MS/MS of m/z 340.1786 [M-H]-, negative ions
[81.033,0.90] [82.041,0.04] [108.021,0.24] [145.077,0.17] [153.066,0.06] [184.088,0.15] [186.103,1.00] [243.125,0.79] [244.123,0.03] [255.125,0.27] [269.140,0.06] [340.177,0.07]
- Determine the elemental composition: C18H23N5O2
- Give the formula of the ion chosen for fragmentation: C18H22N5O2-
- What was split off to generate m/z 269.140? C3H5NO
- Structural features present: amide, tertiary amine, benzene ring, pyrrolidine, pyrazole
- What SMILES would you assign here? Cc1cccc(Cn2[nH]ccc2=NC(=O)CN2CCC(C(N)=O)C2)c1
- Which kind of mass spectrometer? Bruker timsTOF Pro 2
- Collision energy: 40 eV
- CCS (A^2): 187.7
